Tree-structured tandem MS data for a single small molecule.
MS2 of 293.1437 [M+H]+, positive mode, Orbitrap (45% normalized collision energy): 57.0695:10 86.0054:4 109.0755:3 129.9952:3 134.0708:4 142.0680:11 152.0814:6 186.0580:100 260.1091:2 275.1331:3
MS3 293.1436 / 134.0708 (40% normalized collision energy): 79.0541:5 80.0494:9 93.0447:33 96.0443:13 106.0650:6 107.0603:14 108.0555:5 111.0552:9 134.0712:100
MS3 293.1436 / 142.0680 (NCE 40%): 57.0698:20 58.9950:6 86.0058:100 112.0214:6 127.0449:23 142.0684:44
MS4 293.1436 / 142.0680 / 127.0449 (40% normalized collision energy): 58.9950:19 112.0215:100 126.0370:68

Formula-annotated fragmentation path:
C14H21N4OS+, minus C7H13NOS gives C7H8N3+
C14H21N4OS+, minus C7H9N3O gives C7H12NS+, minus CH3 gives C6H9NS+
{"formula": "C14H20N4OS", "smiles": "CCc1nn(C)cc1NC(=O)c1csc(C(C)(C)C)n1"}
